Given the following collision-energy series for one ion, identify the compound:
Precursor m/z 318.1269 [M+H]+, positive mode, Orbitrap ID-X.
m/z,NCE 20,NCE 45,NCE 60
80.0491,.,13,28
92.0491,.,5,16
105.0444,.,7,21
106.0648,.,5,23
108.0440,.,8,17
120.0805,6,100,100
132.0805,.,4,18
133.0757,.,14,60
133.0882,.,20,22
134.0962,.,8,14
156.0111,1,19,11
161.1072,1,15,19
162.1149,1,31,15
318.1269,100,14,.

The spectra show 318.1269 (C16H20N3O2S+) as the strongest signal at low energy, with 120.0805 (C8H10N+) taking its place at high energy.
fragments: 162.1149 C10H14N2+, 161.1072 C10H13N2+, 156.0111 C6H6NO2S+, 134.0962 C9H12N+, 133.0882 C9H11N+, 133.0757 C8H9N2+, 132.0805 C9H10N+, 120.0805 C8H10N+
formula: C16H19N3O2S
smiles: c1(N)ccc(S(=O)(=O)N2CCCCC2c2cccnc2)cc1
